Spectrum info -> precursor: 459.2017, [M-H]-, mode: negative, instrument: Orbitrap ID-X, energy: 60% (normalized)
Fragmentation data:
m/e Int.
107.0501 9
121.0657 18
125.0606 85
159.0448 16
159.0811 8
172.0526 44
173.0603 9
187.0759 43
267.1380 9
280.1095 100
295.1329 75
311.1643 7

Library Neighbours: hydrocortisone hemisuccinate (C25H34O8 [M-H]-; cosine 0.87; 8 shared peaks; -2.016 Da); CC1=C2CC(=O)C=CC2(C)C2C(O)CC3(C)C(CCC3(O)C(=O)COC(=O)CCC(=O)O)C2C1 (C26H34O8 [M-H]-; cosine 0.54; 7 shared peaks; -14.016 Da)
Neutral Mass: 460.2097
Formula: C25H32O8
Name: Prednisolone hemisuccinate
Smiles: CC12C=CC(=O)C=C1CCC1C2C(O)CC2(C)C1CCC2(O)C(=O)COC(=O)CCC(=O)O
